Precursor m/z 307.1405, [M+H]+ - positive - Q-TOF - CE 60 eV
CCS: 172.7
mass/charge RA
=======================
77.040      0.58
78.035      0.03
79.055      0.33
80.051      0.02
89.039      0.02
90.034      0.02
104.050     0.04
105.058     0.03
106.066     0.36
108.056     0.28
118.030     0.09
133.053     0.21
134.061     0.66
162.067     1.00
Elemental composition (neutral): C14H18N4O4
Predicted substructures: carboxylic acid, amide, pyrazole, pyrimidine
Identify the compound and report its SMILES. Cc1[nH]c2ccnn2c(=O)c1CC(=O)NC(C(=O)O)C(C)C
